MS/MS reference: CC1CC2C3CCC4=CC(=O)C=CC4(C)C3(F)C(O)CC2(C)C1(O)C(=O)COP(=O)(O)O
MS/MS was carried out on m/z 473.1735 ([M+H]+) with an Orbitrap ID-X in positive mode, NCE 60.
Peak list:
91.0538 | 40
98.9838 | 56
105.0696 | 39
119.0852 | 41
121.0644 | 63
147.0801 | 100
159.0801 | 63
171.0803 | 63
